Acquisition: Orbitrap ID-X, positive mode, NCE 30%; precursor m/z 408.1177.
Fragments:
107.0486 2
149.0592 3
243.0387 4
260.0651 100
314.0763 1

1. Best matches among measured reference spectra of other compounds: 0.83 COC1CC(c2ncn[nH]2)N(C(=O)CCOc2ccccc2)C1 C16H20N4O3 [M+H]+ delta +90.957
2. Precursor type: [M+H]+
3. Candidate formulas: C22H18FN3O2S (+0.1 ppm), C16H24Cl2FN5S (-2.3 ppm), C19H17ClF3N5 (-5.0 ppm); 90 CHNOPSFCl formulas within 5 ppm
4. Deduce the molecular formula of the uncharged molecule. C22H18FN3O2S
5. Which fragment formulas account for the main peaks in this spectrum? 260.0651 C13H11FN3S+, 243.0387 C13H8FN2S+, 149.0592 C9H9O2+
6. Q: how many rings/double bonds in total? 15
7. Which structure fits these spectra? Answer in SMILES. c1ccc2sc(N(Cc3ccccn3)C(=O)CCOc3ccccc3)nc2c1F
